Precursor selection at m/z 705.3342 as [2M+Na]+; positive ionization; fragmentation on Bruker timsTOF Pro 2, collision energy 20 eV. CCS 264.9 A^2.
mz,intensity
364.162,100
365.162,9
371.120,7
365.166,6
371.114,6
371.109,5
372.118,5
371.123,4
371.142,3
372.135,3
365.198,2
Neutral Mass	341.1739
Formula	C19H23N3O3
